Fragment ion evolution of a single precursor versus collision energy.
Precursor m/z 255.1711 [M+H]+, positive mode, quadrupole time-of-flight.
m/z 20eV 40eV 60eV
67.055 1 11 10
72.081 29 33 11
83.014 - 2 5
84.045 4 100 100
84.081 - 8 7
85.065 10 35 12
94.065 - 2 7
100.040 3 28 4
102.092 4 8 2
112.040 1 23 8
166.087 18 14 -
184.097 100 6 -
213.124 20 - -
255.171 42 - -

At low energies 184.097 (C9H14NO3+) dominates the spectrum; 84.045 (C4H6NO+) does so at high energies.
Q: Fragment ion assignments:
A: 213.124 C10H17N2O3+; 184.097 C9H14NO3+; 166.087 C9H12NO2+; 112.040 C5H6NO2+; 100.040 C4H6NO2+; 85.065 C5H9O+; 84.045 C4H6NO+; 72.081 C4H10N+
Q: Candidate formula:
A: C13H22N2O3
Q: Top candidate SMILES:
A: C1C(=O)N(C(C)C)CC1C(=O)NCC1CCCO1
